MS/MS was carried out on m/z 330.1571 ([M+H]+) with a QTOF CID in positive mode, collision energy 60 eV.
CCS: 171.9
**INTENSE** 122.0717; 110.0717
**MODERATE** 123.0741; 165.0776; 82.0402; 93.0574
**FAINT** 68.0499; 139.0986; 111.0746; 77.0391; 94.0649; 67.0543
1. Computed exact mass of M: 329.1488
2. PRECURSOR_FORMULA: C16H20N5O3+
3. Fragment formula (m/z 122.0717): C6H8N3+
4. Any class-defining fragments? 77.0391 = phenyl
5. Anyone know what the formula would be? C16H19N5O3
6. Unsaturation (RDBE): 10
7. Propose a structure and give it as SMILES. O=C(NCc1nnc2n1CCC2)NCC1COc2ccccc2O1
